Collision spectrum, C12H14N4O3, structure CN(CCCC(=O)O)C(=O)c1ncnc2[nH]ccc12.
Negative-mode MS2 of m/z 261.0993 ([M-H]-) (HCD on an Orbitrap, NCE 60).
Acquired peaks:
STRONG, above 30% of base peak at m/z 118.041 [C6H4N3-].
MEDIUM, 5-30% at m/z 91.030,116.025 [C6H2N3-],131.048.
WEAK, below 5% at m/z 117.033 [C6H3N3-],175.062 [C8H7N4O-].
